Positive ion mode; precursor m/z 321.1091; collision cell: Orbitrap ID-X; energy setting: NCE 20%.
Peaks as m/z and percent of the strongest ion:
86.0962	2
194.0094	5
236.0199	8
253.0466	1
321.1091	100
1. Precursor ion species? [M+H]+
2. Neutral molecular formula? C16H20N2OS2
3. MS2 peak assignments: 236.0199 C11H10NOS2+; 194.0094 C9H8NS2+
4. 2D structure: Cc1nc(-c2cccs2)c(CCC(=O)NC2CCCC2)s1
